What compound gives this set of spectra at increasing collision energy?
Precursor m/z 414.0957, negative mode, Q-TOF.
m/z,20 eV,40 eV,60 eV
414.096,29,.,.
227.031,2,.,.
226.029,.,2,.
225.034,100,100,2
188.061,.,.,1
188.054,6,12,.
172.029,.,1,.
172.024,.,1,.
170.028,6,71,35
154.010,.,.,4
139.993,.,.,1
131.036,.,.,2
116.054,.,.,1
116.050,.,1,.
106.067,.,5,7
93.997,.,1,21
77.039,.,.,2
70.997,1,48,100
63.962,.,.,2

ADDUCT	[M-H]-
FRAGMENTS	225.034 C9H9N2O3S-, 188.054 C11H10NS-, 170.028 C7H8NO2S-, 93.997 CH4NO2S-
FORMULA	C20H21N3O3S2
SMILES	CNS(=O)(=O)c1ccc(CNC(=O)c2sc(Cc3ccccc3)nc2C)cc1
